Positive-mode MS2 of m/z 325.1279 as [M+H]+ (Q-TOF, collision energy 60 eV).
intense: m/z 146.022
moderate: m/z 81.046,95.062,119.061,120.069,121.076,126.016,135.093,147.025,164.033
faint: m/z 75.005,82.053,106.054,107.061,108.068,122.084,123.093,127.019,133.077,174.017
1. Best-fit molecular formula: C15H15F3N4O
2. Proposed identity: 2-[3-(1H-imidazol-2-yl)piperidine-1-carbonyl]-5-(trifluoromethyl)pyridine
3. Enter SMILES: O=C(c1ccc(C(F)(F)F)cn1)N1CCCC(c2ncc[nH]2)C1
